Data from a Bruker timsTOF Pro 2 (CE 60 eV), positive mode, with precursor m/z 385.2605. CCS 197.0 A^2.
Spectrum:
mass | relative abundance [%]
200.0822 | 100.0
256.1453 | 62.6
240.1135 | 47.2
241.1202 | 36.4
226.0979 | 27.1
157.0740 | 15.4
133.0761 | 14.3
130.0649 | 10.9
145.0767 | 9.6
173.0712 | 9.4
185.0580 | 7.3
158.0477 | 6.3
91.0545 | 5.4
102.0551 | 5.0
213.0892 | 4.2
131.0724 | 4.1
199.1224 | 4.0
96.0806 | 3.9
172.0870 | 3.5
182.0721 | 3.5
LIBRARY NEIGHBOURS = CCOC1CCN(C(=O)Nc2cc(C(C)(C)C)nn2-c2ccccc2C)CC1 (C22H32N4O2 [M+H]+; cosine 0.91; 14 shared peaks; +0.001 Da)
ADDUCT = [M+H]+
FORMULA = C22H32N4O2
FRAGMENTS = 256.1453 C15H18N3O+; 240.1135 C14H14N3O+; 226.0979 C13H12N3O+; 200.0822 C11H10N3O+; 199.1224 C13H15N2+; 172.0870 C10H10N3+; 96.0806 C6H10N+; 91.0545 C7H7+
SMILES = CC(C)(C)c1cc(NC(=O)N2CCCC(COC)C2)n(-c2ccccc2C)n1
NAME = N-[3-tert-butyl-1-(2-methylphenyl)-1H-pyrazol-5-yl]-3-(methoxymethyl)piperidine-1-carboxamide
